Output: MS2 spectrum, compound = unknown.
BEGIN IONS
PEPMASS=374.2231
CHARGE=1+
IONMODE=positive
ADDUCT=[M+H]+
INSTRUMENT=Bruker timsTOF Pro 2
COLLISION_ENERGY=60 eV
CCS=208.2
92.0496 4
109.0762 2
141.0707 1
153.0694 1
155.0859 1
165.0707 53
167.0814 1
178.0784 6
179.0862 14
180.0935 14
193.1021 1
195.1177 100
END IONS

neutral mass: 373.2154
precursor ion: C24H28N3O+
fragments: 195.1177 C15H15+; 180.0935 C14H12+; 179.0862 C14H11+; 178.0784 C14H10+; 165.0707 C13H9+; 92.0496 C6H6N+
formula: C24H27N3O
rdbe: 13
groups: amide, secondary amine, benzene ring, pyridine
smiles: Cc1cc(C)cc(-c2ccc(CNCCC(=O)NCc3ccccn3)cc2)c1
